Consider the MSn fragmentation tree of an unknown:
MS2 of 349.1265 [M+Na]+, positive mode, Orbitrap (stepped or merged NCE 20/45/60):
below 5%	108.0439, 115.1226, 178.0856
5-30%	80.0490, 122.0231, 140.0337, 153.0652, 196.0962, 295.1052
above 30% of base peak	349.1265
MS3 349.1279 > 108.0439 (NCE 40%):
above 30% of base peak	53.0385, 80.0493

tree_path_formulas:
C17H18N4NaO3+ -(C11H12N3NaO2)-> C6H6NO+
{"formula": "C17H18N4O3", "smiles": "CC(C)Cn1cccc(-c2nc(Cn3ccccc3=O)no2)c1=O"}
